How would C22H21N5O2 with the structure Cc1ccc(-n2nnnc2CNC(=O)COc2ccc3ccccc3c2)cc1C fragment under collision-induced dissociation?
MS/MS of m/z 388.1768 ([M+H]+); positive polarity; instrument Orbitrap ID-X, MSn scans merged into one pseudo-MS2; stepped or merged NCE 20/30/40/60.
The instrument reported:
| m/z | rel. int. |
|---|---|
| 77.0384 | 115 |
| 79.0541 | 125 |
| 91.0541 | 95 |
| 105.0697 | 154 |
| 117.0572 | 113 |
| 128.0619 | 103 |
| 129.0697 | 148 |
| 132.0806 | 129 |
| 144.0681 | 172 |
| 145.0647 | 104 |
| 147.0915 | 407 |
| 155.0602 | 137 |
| 157.0646 | 173 |
| 159.0915 | 999 |
| 185.0596 | 147 |
| 186.0787 | 163 |
